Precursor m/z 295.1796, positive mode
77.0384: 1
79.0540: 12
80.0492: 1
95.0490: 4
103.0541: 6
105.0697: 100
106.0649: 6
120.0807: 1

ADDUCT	[M+H]+
FORMULA	C19H22N2O
FRAGMENTS	106.0649 C7H8N+; 105.0697 C8H9+; 103.0541 C8H7+; 79.0540 C6H7+
RDBE	10
GROUPS	amide; benzene ring
SMILES	Cc1ccccc1CN(C(=O)c1[nH]ccc1C1CC1)C1CC1
INSTRUMENT	Orbitrap ID-X
COLLISION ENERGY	NCE 60
